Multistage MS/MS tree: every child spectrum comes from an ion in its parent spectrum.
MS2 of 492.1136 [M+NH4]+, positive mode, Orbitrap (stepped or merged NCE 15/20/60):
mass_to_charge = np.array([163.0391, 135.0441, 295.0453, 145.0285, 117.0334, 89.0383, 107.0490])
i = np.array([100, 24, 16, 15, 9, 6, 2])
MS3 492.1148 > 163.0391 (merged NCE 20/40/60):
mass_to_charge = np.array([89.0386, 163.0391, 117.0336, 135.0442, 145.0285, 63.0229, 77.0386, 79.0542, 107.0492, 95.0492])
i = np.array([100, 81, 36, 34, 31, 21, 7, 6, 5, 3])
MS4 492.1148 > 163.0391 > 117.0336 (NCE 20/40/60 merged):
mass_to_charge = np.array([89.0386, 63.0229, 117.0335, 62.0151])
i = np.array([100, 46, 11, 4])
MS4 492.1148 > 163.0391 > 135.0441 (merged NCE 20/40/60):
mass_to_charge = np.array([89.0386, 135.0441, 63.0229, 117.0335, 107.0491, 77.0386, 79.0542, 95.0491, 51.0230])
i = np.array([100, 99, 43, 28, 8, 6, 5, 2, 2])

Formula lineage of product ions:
C22H22NO12+ -(C13H15NO9)-> C9H7O3+ -(CH2O2)-> C8H5O+
C22H22NO12+ -(C13H15NO9)-> C9H7O3+ -(CO)-> C8H7O2+
formula: C22H18O12
np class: Shikimates and Phenylpropanoids > Phenylpropanoids (C6-C3) > Cinnamic acids and derivatives
smiles: O=C(C=Cc1ccc(O)c(O)c1)OC(C(=O)O)C(OC(=O)C=Cc1ccc(O)c(O)c1)C(=O)O
name: Chicoric acid
main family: Asteraceae
